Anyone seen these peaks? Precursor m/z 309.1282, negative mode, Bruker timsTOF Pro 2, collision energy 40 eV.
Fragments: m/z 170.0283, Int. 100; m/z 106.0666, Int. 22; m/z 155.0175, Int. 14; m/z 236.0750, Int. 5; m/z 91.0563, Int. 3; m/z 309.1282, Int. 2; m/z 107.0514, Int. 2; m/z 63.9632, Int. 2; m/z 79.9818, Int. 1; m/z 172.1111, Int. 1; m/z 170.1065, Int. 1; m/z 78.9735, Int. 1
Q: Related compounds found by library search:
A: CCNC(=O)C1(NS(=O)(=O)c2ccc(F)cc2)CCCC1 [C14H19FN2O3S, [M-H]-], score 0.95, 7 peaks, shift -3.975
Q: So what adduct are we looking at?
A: [M-H]-
Q: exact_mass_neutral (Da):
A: 310.1351
Q: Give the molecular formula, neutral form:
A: C15H22N2O3S
Q: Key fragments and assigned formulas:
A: 236.0750 C12H14NO2S-, 170.0283 C7H8NO2S-, 155.0175 C7H7O2S-, 106.0666 C7H8N-
Q: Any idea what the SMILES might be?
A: CCNC(=O)C1(NS(=O)(=O)c2ccc(C)cc2)CCCC1
